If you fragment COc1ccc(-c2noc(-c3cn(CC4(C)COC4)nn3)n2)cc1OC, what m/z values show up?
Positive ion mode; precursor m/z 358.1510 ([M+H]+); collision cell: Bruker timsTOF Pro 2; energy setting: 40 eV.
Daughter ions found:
peak	mz	Int.	assignment
1	85.066	166	C5H9O+
2	94.067	134
3	125.061	339	C7H9O2+
4	137.060	171	C8H9O2+
5	177.066	1000	C9H9N2O2+
6	179.083	193	C9H11N2O2+
7	202.061	135
8	230.057	328
